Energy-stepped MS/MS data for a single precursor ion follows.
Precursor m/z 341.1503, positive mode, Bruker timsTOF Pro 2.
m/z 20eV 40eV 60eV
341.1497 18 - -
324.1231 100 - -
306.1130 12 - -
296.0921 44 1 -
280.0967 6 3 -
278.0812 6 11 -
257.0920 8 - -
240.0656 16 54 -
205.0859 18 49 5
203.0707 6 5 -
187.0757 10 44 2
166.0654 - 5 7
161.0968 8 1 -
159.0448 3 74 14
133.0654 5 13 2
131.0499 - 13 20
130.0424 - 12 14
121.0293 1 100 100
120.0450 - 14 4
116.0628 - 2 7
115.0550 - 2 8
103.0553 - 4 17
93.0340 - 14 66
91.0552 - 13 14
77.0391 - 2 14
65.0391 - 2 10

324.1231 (C19H18NO4+) dominates at low energy and 121.0293 (C7H5O2+) at high energy.
Q: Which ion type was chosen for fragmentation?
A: [M+H]+
Q: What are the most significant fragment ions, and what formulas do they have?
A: 324.1231 C19H18NO4+; 306.1130 C19H16NO3+; 296.0921 C17H14NO4+; 278.0812 C17H12NO3+; 240.0656 C14H10NO3+; 205.0859 C12H13O3+; 187.0757 C12H11O2+; 159.0448 C10H7O2+
Q: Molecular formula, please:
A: C19H20N2O4
Q: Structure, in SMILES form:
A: NC(=O)c1cccc(NC(=O)c2cccc(OCC3CCCO3)c2)c1
